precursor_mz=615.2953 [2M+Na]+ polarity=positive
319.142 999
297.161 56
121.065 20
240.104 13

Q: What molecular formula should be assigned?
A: C18H20N2O2
Q: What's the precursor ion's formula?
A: C36H40N4NaO4+
Q: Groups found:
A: amide; methoxy; aniline nitrogen; benzene ring
Q: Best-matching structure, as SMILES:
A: C=CCNC(=O)c1ccc(NCc2ccc(OC)cc2)cc1
Q: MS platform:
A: Bruker timsTOF Pro 2
Q: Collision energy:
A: stepped 20/40/60 eV
Q: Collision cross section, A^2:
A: 250.2
